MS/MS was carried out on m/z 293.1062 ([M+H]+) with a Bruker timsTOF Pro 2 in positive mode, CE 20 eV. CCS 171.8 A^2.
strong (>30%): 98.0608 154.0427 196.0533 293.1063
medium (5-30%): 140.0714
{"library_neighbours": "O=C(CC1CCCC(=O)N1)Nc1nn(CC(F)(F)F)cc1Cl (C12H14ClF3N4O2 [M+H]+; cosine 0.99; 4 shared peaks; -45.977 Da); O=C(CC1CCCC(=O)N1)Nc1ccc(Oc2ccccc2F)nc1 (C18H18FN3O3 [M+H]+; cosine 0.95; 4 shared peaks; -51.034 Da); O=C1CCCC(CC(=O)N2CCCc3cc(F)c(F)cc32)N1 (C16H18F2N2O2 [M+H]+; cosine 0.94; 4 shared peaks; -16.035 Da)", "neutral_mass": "292.0979", "formula": "C15H17ClN2O2", "fragments": "196.0533 C10H11ClNO+, 154.0427 C8H9ClN+, 140.0714 C7H10NO2+, 98.0608 C5H8NO+", "smiles": "O=C1CCCC(CC(=O)N2CCc3ccc(Cl)cc32)N1", "name": "6-[2-(6-chloro-2,3-dihydro-1H-indol-1-yl)-2-oxoethyl]piperidin-2-one"}
